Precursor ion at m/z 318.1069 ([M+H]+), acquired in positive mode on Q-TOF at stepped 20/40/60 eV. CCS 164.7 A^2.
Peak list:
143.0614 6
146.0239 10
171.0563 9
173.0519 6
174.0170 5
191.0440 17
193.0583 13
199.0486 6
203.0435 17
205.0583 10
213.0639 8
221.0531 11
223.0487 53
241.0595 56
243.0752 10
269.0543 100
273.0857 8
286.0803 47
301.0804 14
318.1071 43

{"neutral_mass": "317.0987", "precursor_ion": "C13H15F3N3O3+", "fragments": "301.0804 C13H12F3N2O3+; 286.0803 C12H11F3N3O2+; 269.0543 C12H8F3N2O2+; 241.0595 C11H8F3N2O+; 223.0487 C11H6F3N2+; 221.0531 C8H8F3N2O2+; 203.0435 C8H6F3N2O+; 193.0583 C7H8F3N2O+", "neutral_losses": "H3N (ammonia) to 301.0804, CH4O (methanol) to 286.0803", "formula": "C13H14F3N3O3", "groups": "ester; amide; methoxy; aniline nitrogen; pyridine; pyrrolidine; trifluoromethyl", "smiles": "FC(F)(F)c1ccc(C(=O)OC)c(N2CCC(C(N)=O)C2)n1"}
